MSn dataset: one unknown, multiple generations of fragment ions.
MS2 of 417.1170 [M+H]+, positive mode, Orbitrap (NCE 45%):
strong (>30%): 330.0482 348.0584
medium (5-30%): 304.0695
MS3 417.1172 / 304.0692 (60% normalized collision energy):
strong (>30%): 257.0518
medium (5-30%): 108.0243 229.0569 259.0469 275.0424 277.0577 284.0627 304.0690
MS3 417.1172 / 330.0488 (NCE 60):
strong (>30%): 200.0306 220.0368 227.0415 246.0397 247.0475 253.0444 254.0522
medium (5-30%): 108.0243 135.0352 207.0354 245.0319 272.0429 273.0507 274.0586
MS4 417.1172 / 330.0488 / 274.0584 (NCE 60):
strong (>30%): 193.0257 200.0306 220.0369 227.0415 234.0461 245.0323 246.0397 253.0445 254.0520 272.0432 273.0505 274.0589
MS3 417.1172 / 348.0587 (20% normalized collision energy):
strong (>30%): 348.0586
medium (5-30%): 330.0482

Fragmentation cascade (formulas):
C20H16F3N4O3+, minus C5H7NO2 gives C15H9F3N3O+
C20H16F3N4O3+, minus C4H9NO gives C16H7F3N3O2+, minus C2O2 gives C14H7F3N3+
C20H16F3N4O3+, minus C4H7N gives C16H9F3N3O3+
Formula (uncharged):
C20H15F3N4O3
Resolved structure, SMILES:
c1c(C(=O)O)c(=O)c2cc(F)c(N3CC4C(N)C4C3)nc2n1-c1ccc(F)cc1F
Name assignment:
Trovafloxacin
